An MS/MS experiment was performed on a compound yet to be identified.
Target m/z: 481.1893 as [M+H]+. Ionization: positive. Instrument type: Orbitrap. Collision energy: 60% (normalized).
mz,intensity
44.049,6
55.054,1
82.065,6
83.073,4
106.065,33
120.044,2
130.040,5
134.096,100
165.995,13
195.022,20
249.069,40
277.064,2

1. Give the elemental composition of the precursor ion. C25H29N4O4S+
2. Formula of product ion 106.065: C7H8N+
3. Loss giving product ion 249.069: C13H16N2O2
4. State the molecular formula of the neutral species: C25H28N4O4S
5. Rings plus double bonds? 14
6. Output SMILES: CC(NC(=O)C1CCN(S(=O)(=O)c2ccc(C#N)cc2)CC1)C(=O)N1CCCc2ccccc21
7. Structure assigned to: 1-(4-CYANOBENZENESULFONYL)-N-[1-OXO-1-(1,2,3,4-TETRAHYDROQUINOLIN-1-YL)PROPAN-2-YL]PIPERIDINE-4-CARBOXAMIDE
